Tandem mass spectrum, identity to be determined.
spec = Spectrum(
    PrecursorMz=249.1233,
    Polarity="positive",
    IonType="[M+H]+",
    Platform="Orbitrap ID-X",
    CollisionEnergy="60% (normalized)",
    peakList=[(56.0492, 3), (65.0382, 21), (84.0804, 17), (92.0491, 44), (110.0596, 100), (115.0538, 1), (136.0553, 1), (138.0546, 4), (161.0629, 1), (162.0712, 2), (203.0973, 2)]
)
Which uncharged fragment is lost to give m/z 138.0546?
C6H9NO
Formula:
C13H16N2O3
Q: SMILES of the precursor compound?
Cc1cccc(C(=O)N2CCCCC2C(=O)O)n1
